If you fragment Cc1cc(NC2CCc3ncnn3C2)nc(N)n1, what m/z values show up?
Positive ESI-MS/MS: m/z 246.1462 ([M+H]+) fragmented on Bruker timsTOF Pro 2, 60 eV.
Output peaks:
- ABUNDANT [> 30 %]: 83.0608 108.0560 122.0717 125.0827 149.0830 163.0985
- LESS ABUNDANT [5–30 %]: 78.0342 81.0448 95.0609 96.0560 119.0606 120.0564
Collision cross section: 161.5
